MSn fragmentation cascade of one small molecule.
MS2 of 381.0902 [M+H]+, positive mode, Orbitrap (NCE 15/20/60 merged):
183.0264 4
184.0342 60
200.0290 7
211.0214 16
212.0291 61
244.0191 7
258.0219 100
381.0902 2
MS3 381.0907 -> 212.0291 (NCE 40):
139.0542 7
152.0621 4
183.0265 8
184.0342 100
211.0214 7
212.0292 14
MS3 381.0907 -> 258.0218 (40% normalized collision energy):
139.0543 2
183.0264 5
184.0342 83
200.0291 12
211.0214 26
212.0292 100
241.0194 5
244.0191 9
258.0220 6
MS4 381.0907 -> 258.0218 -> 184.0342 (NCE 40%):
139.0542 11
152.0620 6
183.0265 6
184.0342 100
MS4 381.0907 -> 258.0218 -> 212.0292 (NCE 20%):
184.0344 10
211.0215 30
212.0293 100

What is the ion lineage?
C20H17N2O4S+ -(C7H9N2O3)-> C13H8OS+
C20H17N2O4S+ -(C7H9NO)-> C13H8NO3S+ -(CNO3)-> C12H8S+
C20H17N2O4S+ -(C7H9NO)-> C13H8NO3S+ -(NO2)-> C13H8OS+
Give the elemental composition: C20H16N2O4S. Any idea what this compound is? RN-18. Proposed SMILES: COc1ccccc1NC(=O)c1ccccc1Sc1ccc([N+](=O)[O-])cc1.
